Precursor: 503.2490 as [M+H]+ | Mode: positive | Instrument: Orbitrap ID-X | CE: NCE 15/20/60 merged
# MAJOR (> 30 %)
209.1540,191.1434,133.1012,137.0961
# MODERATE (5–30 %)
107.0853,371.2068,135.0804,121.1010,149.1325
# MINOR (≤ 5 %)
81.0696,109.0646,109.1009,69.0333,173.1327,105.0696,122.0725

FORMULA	C24H38O11
SMILES	O=C1C=C(C)C(C=CC(C)OC2OC(COC3OCC(O)C(O)C3O)C(O)C(O)C2O)C(C)(C)C1
NAME	Eriojaposide A
